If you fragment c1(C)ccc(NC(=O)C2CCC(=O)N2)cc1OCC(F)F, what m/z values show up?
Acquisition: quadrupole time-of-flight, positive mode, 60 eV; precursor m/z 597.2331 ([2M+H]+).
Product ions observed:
84.046: 624 C4H6NO+
188.089: 999 C9H12F2NO+
198.071: 70
CCS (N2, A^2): 222.7
